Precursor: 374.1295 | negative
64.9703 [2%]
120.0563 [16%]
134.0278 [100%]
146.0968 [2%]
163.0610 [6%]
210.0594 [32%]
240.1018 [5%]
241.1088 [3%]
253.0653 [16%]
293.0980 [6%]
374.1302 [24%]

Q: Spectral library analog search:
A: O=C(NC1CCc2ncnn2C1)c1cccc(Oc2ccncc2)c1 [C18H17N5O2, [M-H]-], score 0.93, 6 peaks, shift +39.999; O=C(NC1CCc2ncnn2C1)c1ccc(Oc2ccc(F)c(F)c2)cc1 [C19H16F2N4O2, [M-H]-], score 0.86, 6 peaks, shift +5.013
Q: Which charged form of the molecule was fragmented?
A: [M-H]-
Q: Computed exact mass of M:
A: 375.1365
Q: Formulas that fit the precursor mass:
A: C17H21N5O3S (+0.7 ppm), C17H24ClF2N3S (+5.4 ppm), C9H26ClN9OS2 (-6.0 ppm), C13H27ClFN3O4S (-7.2 ppm), C14H22ClF4N3O2 (+8.3 ppm); 96 CHNOPSFCl formulas within 10 ppm
Q: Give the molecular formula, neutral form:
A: C17H21N5O3S
Q: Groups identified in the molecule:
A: amide; sulfonamide; benzene ring
Q: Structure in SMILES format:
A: c1nc2n(n1)CC(NC(=O)c1cccc(S(=O)(=O)NCC3CC3)c1)CC2
Q: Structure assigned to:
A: 3-[(cyclopropylmethyl)sulfamoyl]-N-{5H,6H,7H,8H-[1,2,4]triazolo[1,5-a]pyridin-6-yl}benzamide
Q: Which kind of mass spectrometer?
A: Bruker timsTOF Pro 2
Q: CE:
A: 40 eV
Q: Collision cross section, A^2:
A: 189.2
